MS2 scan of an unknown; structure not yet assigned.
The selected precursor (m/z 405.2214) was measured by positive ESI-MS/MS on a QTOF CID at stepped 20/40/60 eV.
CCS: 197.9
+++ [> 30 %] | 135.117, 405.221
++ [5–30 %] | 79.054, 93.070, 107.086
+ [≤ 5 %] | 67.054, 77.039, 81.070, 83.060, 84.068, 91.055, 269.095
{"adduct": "[M+H]+", "formula": "C22H32N2O3S", "smiles": "COc1ccc(C)cc1S(=O)(=O)N1CCN(C23CC4CC(CC(C4)C2)C3)CC1"}
